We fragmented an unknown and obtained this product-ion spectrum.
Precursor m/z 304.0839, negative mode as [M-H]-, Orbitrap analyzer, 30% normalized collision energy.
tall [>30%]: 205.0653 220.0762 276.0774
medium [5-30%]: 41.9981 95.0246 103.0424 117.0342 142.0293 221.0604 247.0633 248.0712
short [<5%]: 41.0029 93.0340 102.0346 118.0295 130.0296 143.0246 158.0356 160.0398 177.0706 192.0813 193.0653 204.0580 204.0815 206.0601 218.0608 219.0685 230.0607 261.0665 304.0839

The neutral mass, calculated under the [M-H]- assumption, is 304.0839 + 1.0073 = 305.0912 Da.
24 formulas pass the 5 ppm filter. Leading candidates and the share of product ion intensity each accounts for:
C16H11N5O2 -0.3 ppm, 100%
C8H13ClFN9O -1.3 ppm, 97%
C13H12FN5O3 -4.1 ppm, 100%
Rather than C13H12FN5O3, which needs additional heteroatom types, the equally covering C16H11N5O2 is selected (-0.3 ppm, RDBE 14).
Fragment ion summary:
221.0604 C15H9O2-, loss of CHN5
220.0762 C15H10NO-, loss of CN4O
192.0813 C14H10N-, loss of C2N4O2
142.0293 C9H4NO-, loss of C7H6N4O
117.0342 C8H5O-, loss of C8H5N5O
103.0424 C7H5N-, loss of C9H5N4O2
41.9981 CNO-, loss of C15H10N4O; cyanate
So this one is N-[3-(1H-1,2,3,4-tetrazol-5-yl)phenyl]-1-benzofuran-2-carboxamide, C16H11N5O2, with SMILES O=C(Nc1cccc(-c2nn[nH]n2)c1)c1cc2ccccc2o1.
